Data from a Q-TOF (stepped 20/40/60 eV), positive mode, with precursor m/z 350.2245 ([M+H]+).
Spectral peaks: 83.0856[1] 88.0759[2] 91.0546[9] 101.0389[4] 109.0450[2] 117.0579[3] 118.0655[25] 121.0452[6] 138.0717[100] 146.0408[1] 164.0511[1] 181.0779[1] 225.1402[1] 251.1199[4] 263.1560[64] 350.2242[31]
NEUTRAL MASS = 349.2166
FRAGMENTS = 263.1560 C15H20FN2O+; 251.1199 C13H16FN2O2+; 138.0717 C8H9FN+; 121.0452 C8H6F+; 118.0655 C8H8N+; 101.0389 C8H5+; 91.0546 C7H7+
FORMULA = C19H28FN3O2
RDBE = 7
GROUPS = tertiary amine, urea, benzene ring, morpholine, aryl fluoride
SMILES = O=C(NCC(c1ccc(F)cc1)N1CCOCC1)NC1CCCCC1
